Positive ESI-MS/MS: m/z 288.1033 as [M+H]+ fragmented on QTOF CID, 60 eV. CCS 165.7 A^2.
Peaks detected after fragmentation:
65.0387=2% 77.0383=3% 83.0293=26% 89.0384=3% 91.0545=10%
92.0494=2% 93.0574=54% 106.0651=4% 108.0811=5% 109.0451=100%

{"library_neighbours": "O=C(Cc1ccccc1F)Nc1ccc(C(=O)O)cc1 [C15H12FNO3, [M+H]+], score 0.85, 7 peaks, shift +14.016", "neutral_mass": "287.0958", "formula": "C16H14FNO3", "smiles": "Cc1cc(C(=O)O)ccc1NC(=O)Cc1ccccc1F", "name": "4-[2-(2-fluorophenyl)acetamido]-3-methylbenzoic acid"}
